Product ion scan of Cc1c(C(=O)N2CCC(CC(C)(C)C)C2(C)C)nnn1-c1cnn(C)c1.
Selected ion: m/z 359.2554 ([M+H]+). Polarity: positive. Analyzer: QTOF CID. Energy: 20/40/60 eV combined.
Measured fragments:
219.099 [100%] [C9H11N6O+] 162.067 [56%] [C8H8N3O+]
190.073 [41%] [C8H8N5O+] 122.072 [40%]
207.100 [38%] [C8H11N6O+] 107.061 [34%]
359.256 [23%] [C19H31N6O+] 134.072 [22%]
135.056 [20%] 164.083 [13%] [C8H10N3O+]
107.037 [11%] [C4H3N4+] 97.102 [11%] [C7H13+]
